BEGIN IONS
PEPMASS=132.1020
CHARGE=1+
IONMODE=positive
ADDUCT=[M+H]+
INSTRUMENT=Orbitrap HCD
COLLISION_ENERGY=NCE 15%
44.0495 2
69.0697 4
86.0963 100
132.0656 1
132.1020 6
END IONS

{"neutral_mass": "131.0946", "candidate_formulas": "C6H13NO2 (+0.7 ppm)", "formula": "C6H13NO2", "fragments": "86.0963 C5H12N+, 69.0697 C5H9+", "neutral_losses": "CH2O2 (formic acid (or H2O + CO)) to 86.0963", "class": "Carboxylic acids and derivatives / Amino acids, peptides, and analogues", "np_class": "Amino acids and Peptides; Small peptides; Aminoacids", "smiles": "CCC(C)C(N)C(=O)O", "reported_from": "Caenorhabditis elegans, Homo sapiens and 17 more"}
